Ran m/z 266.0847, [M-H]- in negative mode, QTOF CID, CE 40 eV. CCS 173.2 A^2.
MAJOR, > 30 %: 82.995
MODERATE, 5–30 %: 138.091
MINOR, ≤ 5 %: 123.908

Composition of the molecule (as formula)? C13H17NO3S
Q: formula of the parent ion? C13H16NO3S-
MS2 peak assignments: 138.091 C8H12NO-; 82.995 C4H3S-
Determine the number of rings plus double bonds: 6
Substructure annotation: carboxylic acid; amide; piperidine; thiophene
Identify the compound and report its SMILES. O=C(O)CCC1CCCCN1C(=O)c1cccs1
